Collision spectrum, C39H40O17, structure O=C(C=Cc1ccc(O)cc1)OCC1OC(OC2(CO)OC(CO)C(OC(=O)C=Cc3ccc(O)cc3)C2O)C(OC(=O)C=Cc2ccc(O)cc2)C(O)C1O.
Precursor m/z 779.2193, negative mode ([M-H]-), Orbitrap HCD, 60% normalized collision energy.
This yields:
117.0345 55
119.0501 33
145.0294 100
163.0401 10
